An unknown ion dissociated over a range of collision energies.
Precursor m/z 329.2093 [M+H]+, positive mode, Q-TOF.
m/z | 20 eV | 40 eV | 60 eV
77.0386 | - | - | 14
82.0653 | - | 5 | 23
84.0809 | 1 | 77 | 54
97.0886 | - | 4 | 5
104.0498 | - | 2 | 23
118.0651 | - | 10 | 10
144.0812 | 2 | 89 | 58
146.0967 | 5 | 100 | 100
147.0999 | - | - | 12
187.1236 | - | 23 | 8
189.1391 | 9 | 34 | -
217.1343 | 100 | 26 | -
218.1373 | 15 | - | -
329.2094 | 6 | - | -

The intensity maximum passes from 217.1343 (C13H17N2O+) at low energy to 146.0967 (C10H12N+) at high energy.
Major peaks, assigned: 217.1343 C13H17N2O+; 189.1391 C12H17N2+; 187.1236 C12H15N2+; 146.0967 C10H12N+; 144.0812 C10H10N+; 118.0651 C8H8N+; 104.0498 C7H6N+; 84.0809 C5H10N+. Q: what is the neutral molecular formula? C17H24N6O. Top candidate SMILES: CCCn1nnnc1CN(C)C1CCCN(c2ccccc2)C1=O.
